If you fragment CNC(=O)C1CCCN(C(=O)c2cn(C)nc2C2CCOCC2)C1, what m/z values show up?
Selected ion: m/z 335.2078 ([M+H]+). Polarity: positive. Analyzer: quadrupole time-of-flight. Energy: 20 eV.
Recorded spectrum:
above 30% of base peak:
193.098
5-30%:
147.092, 165.102, 335.208
below 5%:
169.097
Collision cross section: 182.1
